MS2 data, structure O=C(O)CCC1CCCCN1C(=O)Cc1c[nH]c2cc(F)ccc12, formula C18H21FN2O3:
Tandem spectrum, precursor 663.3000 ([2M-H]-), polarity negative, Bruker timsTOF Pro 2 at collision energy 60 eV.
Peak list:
138.092, 3
146.041, 28
156.103, 98
174.036, 100
